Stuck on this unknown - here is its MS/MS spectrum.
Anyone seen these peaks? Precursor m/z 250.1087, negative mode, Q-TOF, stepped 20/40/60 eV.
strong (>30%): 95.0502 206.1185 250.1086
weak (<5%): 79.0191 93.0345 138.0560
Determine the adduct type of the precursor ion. [M-H]-
Molecular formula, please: C13H17NO4
Which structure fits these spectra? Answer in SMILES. Cc1cc(C)c(C(=O)N2CCC(C)(C(=O)O)C2)o1
